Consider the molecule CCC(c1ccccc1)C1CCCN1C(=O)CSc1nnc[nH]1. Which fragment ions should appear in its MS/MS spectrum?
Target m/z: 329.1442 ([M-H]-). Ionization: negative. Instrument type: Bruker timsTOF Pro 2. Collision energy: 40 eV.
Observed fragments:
#MZ	Abundance	ion
70.984	139	C2HNS-
98.989	1000	C4H3OS-
111.997	850	C3H2N3S-
112.981	78
139.992	711	C4H2N3OS-
CCS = 177.2
